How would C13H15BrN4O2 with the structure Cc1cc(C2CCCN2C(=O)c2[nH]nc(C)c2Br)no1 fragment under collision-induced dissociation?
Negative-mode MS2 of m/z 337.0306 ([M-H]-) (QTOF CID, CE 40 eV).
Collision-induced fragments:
# +++ [30-100%]
82.030
# ++ [5-30%]
253.993, 158.956, 78.919
# + [0-5%]
65.998
Collision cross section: 169.5
